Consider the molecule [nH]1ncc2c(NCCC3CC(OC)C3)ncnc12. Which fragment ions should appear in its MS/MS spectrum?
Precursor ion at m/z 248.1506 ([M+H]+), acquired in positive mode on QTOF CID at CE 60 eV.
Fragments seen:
strong (>30%): 119.0357
medium (5-30%): 64.0180 77.0383 79.0539 81.0693 109.0508 136.0622 148.0623
weak (<5%): 66.0212 92.0257 93.0323 94.0409 149.0709 160.0614
Ion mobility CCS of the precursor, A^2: 155.9
